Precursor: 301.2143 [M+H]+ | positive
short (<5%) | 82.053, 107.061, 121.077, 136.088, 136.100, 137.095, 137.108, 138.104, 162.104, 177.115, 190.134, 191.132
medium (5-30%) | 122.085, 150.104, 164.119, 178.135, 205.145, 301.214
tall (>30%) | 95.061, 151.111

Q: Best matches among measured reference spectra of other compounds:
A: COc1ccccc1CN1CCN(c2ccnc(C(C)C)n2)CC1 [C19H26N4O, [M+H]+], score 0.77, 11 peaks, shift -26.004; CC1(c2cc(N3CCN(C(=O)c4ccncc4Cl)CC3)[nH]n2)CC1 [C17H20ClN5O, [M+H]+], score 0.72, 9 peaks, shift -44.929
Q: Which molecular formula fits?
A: C16H24N6
Q: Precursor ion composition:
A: C16H25N6+
Q: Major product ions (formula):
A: 164.119 C9H14N3+; 151.111 C8H13N3+; 95.061 C5H7N2+
Q: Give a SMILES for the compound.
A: CC(C)c1nccc(N2CCN(Cc3ccnn3C)CC2)n1
Q: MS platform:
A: Bruker timsTOF Pro 2
Q: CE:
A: 40 eV
Q: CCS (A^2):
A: 181.3
